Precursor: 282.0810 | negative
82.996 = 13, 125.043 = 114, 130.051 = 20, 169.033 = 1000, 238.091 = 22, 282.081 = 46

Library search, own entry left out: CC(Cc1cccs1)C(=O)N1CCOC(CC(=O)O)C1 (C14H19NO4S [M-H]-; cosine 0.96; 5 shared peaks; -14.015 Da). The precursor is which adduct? [M-H]-. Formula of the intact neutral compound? C13H17NO4S. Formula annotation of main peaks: 125.043 C7H9S-. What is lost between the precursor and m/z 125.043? C6H7NO4. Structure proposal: CC(Cc1cccs1)C(=O)N1CCOCC1C(=O)O. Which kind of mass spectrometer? Bruker timsTOF Pro 2. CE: stepped 20/40/60 eV. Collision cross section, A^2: 165.1.
